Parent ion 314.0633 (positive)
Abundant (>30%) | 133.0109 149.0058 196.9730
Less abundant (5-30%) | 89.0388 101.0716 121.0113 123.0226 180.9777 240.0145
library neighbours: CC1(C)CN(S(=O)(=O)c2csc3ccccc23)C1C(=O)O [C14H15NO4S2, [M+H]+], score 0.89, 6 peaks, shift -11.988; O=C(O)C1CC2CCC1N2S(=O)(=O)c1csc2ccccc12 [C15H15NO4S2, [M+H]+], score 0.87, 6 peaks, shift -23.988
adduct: [M+H]+
formula: C12H15N3O3S2
fragments: 196.9730 C8H5O2S2+, 180.9777 C8H5OS2+, 133.0109 C8H5S+
rdbe: 7
groups: sulfonamide, urea, benzene ring, thiophene
smiles: CNC(=O)NCCNS(=O)(=O)c1csc2ccccc12
name: 1-[2-(1-benzothiophene-3-sulfonamido)ethyl]-3-methylurea
instrument: Bruker timsTOF Pro 2
collision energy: 40 eV
ccs: 169.5
